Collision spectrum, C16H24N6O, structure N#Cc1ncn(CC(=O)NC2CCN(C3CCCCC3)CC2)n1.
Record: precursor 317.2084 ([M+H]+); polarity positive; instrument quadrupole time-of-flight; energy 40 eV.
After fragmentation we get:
M/Z	82.0658	83.0863	84.0814	96.0813	134.0469	152.0578	164.0571	166.1595	190.0728	218.1046	235.1308	317.2093
norm. int.	4.9	19.0	100.0	2.2	2.2	4.7	10.2	6.3	6.1	22.9	63.3	10.6
assignment	C5H8N+	C6H11+	C5H10N+	C6H10N+	C5H4N5+	C5H6N5O+	C6H6N5O+	C11H20N+	C8H8N5O+	C10H12N5O+	C10H15N6O+	C16H25N6O+
